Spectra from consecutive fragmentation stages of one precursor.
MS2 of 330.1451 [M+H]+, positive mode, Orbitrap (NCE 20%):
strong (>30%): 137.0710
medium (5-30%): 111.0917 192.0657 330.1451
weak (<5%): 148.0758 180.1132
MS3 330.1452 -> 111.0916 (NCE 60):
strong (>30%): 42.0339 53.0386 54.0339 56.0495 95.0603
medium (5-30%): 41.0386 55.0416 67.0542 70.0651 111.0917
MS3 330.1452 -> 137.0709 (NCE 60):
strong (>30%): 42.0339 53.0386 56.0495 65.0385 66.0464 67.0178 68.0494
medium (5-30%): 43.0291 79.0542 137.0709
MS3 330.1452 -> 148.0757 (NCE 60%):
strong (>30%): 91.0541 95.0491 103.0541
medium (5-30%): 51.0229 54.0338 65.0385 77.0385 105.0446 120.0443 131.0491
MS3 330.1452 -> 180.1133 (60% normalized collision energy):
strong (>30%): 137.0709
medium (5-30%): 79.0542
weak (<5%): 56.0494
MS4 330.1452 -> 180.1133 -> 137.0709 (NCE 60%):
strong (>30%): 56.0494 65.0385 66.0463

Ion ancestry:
C17H20N3O4+ -(C11H9NO4)-> C6H11N2+
C17H20N3O4+ -(C10H11NO3)-> C7H9N2O+
C17H20N3O4+ -(C8H10N2O3)-> C9H10NO+
C17H20N3O4+ -(C8H6O3)-> C9H14N3O+ -(C2H5N)-> C7H9N2O+
Q: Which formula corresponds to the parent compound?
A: C17H19N3O4
Q: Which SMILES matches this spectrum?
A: Cc1nn(C)c(C)c1C(=O)N1CCOc2ccccc2C1C(=O)O
